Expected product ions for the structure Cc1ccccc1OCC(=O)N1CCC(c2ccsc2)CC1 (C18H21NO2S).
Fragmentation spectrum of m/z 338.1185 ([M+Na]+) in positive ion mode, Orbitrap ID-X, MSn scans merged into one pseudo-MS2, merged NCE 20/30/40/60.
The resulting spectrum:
above 30% of base peak at m/z 338.1183 [C18H21NNaO2S+], 119.0489 [C8H7O+], 91.0540 [C7H7+].
5-30% at m/z 197.9749, 109.0646 [C7H9O+], 65.0384 [C5H5+].
